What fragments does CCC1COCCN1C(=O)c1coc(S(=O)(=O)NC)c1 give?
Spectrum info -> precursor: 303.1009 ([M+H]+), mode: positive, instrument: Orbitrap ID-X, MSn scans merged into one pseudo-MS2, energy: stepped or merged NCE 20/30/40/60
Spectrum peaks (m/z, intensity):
42.0338 7 C2H4N+
53.0022 4 C3HO+
55.0178 22 C3H3O+
59.9902 4
62.0182 4
65.0021 4 C4HO+
66.0099 5 C4H2O+
68.0493 10 C4H6N+
78.0007 4 CH4NOS+
83.0126 36 C4H3O2+
93.9957 4 CH4NO2S+
95.0126 7 C5H3O2+
96.0442 13 C5H6NO+
188.0011 100 C6H6NO4S+
231.0435 11 C8H11N2O4S+
303.1010 18 C12H19N2O5S+
